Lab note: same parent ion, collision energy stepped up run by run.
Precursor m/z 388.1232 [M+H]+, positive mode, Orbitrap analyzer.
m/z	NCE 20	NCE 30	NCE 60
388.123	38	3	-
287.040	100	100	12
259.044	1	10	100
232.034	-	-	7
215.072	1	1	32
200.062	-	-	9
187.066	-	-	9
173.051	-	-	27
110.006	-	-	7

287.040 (C13H8FN4OS+) dominates at low energy and 259.044 (C12H8FN4S+) at high energy.
fragments	287.040 C13H8FN4OS+, 259.044 C12H8FN4S+, 215.072 C11H8FN4+
formula	C18H18FN5O2S
smiles	O=C(CSc1nnc2ccc(-c3ccc(F)cc3)nn12)NCC1CCCO1
